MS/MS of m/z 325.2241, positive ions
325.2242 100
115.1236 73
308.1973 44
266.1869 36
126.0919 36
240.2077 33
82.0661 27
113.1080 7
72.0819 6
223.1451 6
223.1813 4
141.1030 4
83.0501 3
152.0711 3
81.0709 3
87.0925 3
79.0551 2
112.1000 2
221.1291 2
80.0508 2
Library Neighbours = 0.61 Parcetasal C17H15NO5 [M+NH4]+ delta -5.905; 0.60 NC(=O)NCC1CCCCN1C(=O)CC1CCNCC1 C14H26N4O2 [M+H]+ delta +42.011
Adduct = [M+H]+
Candidate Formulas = C16H28N4O3 (+2.1 ppm), C14H30F2N4S (+2.8 ppm), C11H29ClN8O (+4.7 ppm), C16H28F4N2 (-6.3 ppm), C9H25FN10O2 (+6.9 ppm); 16 CHNOPSFCl formulas within 10 ppm
Formula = C16H28N4O3
Neutral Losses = H3N (ammonia) to 308.1973
Smiles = CCN1CCN(C(=O)CC2CCN(C(=O)CC(N)=O)CC2)CC1
Name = 3-{4-[2-(4-ethylpiperazin-1-yl)-2-oxoethyl]piperidin-1-yl}-3-oxopropanamide
Instrument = Bruker timsTOF Pro 2
Collision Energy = stepped 20/40/60 eV
Ccs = 168.5
